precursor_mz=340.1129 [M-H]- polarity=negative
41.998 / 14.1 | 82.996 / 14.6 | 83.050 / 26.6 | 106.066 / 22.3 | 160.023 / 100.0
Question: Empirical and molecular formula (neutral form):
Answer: C18H19N3O2S
Question: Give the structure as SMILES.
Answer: Cc1noc(C)c1CCC(=O)NCc1cccnc1-c1cccs1
Question: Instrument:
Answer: Orbitrap ID-X
Question: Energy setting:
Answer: NCE 60%
